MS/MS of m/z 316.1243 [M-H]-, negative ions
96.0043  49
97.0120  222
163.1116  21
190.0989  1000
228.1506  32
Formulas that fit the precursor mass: C15H19N5OS (+1.7 ppm), C16H20N3O2P (+7.1 ppm), C17H17F2N3O (-7.5 ppm); 40 CHNOPSFCl formulas within 10 ppm
Q: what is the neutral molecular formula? C15H19N5OS
Total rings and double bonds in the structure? 9
Structural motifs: amide; pyrazole
Write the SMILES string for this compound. O=C(Nc1cc(C2CCCCC2)[nH]n1)c1snnc1C1CC1
MS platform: Bruker timsTOF Pro 2
Which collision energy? 40 eV
Collision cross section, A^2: 183.7
